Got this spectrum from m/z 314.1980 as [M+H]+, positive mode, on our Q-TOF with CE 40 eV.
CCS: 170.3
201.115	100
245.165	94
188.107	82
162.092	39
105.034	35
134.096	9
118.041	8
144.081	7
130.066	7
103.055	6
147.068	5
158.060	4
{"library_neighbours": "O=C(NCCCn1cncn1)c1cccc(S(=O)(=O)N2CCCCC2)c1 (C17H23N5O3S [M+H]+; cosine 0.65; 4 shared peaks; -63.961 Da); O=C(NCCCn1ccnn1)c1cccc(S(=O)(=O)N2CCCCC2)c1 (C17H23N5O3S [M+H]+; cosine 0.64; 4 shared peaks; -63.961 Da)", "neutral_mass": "313.1903", "candidate_formulas": "C17H23N5O (+1.5 ppm), C13H28FNO6 (+2.1 ppm), C16H27NO5 (+5.7 ppm), C13H29ClFN3O2 (-8.0 ppm), C14H27N5OS (-9.3 ppm); 17 CHNOPSFCl formulas within 10 ppm", "formula": "C17H23N5O", "diagnostic_ions": "105.034 = benzoyl", "groups": "amide, tertiary amine, benzene ring, pyrrolidine", "smiles": "CN(C)Cc1ccc(C(=O)N2CCCC2Cn2ccnn2)cc1", "name": "dimethyl({4-[(2S)-2-[(1H-1,2,3-triazol-1-yl)methyl]pyrrolidine-1-carbonyl]phenyl}methyl)amine"}
